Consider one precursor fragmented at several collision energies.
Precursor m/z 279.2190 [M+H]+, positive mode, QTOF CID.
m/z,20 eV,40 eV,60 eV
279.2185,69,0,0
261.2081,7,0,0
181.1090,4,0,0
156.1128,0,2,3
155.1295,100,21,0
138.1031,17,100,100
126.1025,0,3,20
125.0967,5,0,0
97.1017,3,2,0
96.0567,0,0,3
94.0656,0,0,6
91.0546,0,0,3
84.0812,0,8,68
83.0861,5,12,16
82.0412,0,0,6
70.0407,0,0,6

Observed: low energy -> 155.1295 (C7H15N4+) base peak; high energy -> 138.1031 (C7H12N3+) base peak.
For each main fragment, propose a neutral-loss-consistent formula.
155.1295 C7H15N4+, 138.1031 C7H12N3+, 126.1025 C6H12N3+, 84.0812 C5H10N+, 83.0861 C6H11+
Determine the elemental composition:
C15H26N4O
Top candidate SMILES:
C(C)(C)(CC(=O)NCc1n[nH]c(C(C)(C)C)n1)C1CC1
Identify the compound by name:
N-[(5-tert-butyl-1H-1,2,4-triazol-3-yl)methyl]-3-cyclopropyl-3-methylbutanamide
